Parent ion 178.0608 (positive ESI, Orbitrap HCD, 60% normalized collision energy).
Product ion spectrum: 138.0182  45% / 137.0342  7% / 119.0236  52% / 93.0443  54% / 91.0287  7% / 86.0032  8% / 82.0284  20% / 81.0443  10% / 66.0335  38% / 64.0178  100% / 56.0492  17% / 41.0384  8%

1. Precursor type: [M+H]+
2. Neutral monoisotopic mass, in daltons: 177.0538
3. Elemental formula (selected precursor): C8H8N3O2+
4. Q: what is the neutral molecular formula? C8H7N3O2
5. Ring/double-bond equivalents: 7
6. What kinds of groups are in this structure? carboxylic acid, pyridine
7. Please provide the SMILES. Cc1nnc2ccc(C(=O)O)cn12
